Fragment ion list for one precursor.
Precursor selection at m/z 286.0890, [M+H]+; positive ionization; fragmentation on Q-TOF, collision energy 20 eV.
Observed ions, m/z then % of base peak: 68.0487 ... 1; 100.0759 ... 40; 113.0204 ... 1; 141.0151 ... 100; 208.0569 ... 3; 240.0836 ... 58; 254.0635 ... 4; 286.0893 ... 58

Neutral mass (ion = [M+H]+): 286.0890 - 1.0073 = 285.0817 Da.
For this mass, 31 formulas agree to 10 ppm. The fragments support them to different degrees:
C8H19N3O4S2 +0.1 ppm, 100%
C13H13F2NO4 +1.6 ppm, 100%
C10H20ClNO4S +5.5 ppm, 100%
C9H20NO5PS +6.1 ppm, 100%
C11H10F3N5O -7.1 ppm, 100%
Candidates C13H13F2NO4 and C8H19N3O4S2 explain the spectrum equally; C13H13F2NO4 is correct (+1.6 ppm, RDBE 7).
Assign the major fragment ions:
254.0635 C12H10F2NO3+, loss of methanol (CH4O)
240.0836 C12H12F2NO2+, loss of formic acid (or H2O + CO) (CH2O2)
141.0151 C7H3F2O+, loss of C6H11NO3
100.0759 C5H10NO+, loss of C8H4F2O3
Fragment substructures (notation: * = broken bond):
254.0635 *C1(C(=O)O)CCN(C(=O)c2cc(F)cc(F)c2)C1
240.0836 *C1(OC)CCN(C(=O)c2cc(F)cc(F)c2)C1
141.0151 *C(=O)c1cc(F)cc(F)c1
100.0759 *N1CCC(*)(OC)C1
The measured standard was 1-(3,5-difluorobenzoyl)-3-methoxypyrrolidine-3-carboxylic acid (C13H13F2NO4), SMILES COC1(C(=O)O)CCN(C(=O)c2cc(F)cc(F)c2)C1.
